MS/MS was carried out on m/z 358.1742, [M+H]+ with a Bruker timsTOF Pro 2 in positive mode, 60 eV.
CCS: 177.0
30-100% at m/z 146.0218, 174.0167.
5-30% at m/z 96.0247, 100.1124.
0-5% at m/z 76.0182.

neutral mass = 357.1664
precursor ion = C17H23F3N3O2+
fragments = 174.0167 C7H3F3NO+; 146.0218 C6H3F3N+; 100.1124 C6H14N+
formula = C17H22F3N3O2
rdbe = 7
groups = amide, pyridine, trifluoromethyl
smiles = CCN(CC(=O)N1CCCCCC1)C(=O)c1cccnc1C(F)(F)F
name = N-[2-(azepan-1-yl)-2-oxoethyl]-N-ethyl-2-(trifluoromethyl)pyridine-3-carboxamide
